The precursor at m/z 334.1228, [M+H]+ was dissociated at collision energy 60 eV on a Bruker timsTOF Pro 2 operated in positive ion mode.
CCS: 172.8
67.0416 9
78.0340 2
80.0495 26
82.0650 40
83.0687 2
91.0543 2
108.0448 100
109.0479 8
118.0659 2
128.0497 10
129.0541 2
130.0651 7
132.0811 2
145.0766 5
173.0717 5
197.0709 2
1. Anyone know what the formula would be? C16H19N3O3S
2. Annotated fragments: 108.0448 C6H6NO+; 82.0650 C5H8N+; 80.0495 C5H6N+
3. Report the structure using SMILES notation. Cn1cccc1C(=O)Nc1cccc2c1CCN(S(C)(=O)=O)C2
